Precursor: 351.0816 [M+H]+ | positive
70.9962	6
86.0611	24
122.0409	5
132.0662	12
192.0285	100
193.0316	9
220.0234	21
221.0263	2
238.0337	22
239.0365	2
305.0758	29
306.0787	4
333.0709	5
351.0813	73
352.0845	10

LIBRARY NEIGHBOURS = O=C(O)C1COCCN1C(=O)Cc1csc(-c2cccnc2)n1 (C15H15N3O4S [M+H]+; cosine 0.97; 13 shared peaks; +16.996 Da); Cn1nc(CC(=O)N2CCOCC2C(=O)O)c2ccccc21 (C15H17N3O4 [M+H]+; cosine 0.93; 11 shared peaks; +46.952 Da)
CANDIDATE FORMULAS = C16H15FN2O4S (+1.9 ppm), C15H14N2O8 (-2.0 ppm), C13H20Cl2N4OS (+2.4 ppm), C19H14N2O3S (+5.2 ppm), C11H10N8O6 (+5.7 ppm); 129 CHNOPSFCl formulas within 10 ppm
FORMULA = C16H15FN2O4S
FRAGMENTS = 333.0709 C16H14FN2O3S+; 305.0758 C15H14FN2O2S+; 220.0234 C11H7FNOS+; 132.0662 C5H10NO3+; 86.0611 C4H8NO+
RDBE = 10
NAME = 4-{2-[2-(3-fluorophenyl)-1,3-thiazol-4-yl]acetyl}morpholine-3-carboxylic acid
SMILES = c1(-c2cccc(F)c2)nc(CC(=O)N2CCOCC2C(=O)O)cs1
INSTRUMENT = Bruker timsTOF Pro 2
COLLISION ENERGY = stepped 20/40/60 eV
CCS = 179.5
